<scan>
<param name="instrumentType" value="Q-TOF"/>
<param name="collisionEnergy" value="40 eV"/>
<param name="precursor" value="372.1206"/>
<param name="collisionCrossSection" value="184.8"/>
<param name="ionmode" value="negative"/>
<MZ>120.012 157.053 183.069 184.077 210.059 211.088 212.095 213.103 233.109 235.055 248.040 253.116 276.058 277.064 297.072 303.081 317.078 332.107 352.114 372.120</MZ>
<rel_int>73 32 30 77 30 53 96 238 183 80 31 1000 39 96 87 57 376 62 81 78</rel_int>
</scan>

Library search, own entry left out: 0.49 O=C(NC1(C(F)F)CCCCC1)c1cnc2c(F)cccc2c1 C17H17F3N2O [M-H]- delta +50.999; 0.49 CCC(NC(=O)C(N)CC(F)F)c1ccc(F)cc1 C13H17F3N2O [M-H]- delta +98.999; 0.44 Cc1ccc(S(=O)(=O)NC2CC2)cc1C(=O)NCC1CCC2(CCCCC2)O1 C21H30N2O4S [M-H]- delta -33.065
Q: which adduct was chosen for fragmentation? [M-H]-
Write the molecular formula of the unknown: C16H21F2N3O3S
Identify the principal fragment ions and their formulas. 317.078 C13H15F2N2O3S-, 253.116 C13H15F2N2O-, 213.103 C13H13N2O-
SMILES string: Cc1ccc(S(=O)(=O)NC2CC2)cc1C(=O)N1CCNCC1C(F)F
Assigned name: N-cyclopropyl-3-[2-(difluoromethyl)piperazine-1-carbonyl]-4-methylbenzene-1-sulfonamide
